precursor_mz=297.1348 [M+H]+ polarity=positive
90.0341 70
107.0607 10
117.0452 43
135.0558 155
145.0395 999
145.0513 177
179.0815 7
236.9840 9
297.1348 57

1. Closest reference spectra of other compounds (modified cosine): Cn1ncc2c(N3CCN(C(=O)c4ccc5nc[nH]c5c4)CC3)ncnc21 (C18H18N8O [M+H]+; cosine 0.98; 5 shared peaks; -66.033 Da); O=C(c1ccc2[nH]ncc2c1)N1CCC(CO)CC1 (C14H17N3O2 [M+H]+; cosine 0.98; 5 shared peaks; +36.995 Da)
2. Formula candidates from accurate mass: C8H18ClFN8O (-0.3 ppm), C16H16N4O2 (+0.7 ppm), C12H21FO7 (+1.3 ppm), C14H21N2O3P (-4.9 ppm); 14 CHNOPSFCl formulas within 5 ppm
3. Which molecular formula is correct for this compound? C16H16N4O2
4. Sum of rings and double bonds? 11
5. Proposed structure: c1c(C(=O)N2CCCC2c2cc(C)on2)ccc2[nH]ncc12
6. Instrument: Orbitrap ID-X
7. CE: NCE 20/30/60 merged
